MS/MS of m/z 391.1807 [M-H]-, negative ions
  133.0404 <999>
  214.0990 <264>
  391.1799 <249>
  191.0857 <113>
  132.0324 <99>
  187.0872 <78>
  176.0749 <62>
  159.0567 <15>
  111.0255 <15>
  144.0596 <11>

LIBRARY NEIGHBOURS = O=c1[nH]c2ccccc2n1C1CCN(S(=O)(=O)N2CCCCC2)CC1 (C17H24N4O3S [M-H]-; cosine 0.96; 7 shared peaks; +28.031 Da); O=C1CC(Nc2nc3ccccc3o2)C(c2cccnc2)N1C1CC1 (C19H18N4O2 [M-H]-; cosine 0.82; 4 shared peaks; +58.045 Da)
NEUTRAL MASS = 392.1882
FORMULA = C19H28N4O3S
SMILES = CC1CC(C)CN(S(=O)(=O)N2CCC(n3c(=O)[nH]c4ccccc43)CC2)C1
INSTRUMENT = Bruker timsTOF Pro 2
COLLISION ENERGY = 40 eV
CCS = 278.2
